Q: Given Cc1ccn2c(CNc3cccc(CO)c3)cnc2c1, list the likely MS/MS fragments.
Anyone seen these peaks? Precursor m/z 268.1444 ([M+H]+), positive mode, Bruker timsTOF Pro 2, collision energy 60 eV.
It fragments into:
mzs = [145.0766,92.0506,133.0769,93.0581,132.0694,118.0662,118.0533,131.0611,91.0550,89.0396,136.0767];
intensities = [1.00,0.20,0.19,0.18,0.05,0.05,0.04,0.04,0.04,0.04,0.03];
label = ["C9H9N2+","C6H6N+","C8H9N2+","C6H7N+","C8H8N2+","C8H8N+","C7H6N2+","C8H7N2+","C7H7+","C7H5+","C8H10NO+"]
Ion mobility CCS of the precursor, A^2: 163.7
